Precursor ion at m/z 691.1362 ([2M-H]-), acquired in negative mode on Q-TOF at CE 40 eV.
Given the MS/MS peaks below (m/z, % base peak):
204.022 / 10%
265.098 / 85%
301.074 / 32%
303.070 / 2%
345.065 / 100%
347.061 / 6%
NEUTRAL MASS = 346.0720
FORMULA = C17H15ClN2O4
GROUPS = carboxylic acid, amide, benzene ring, pyridine, pyrrolidine, aryl chloride
SMILES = O=C(O)C1CCCN1C(=O)c1ccc(Oc2ccncc2)c(Cl)c1
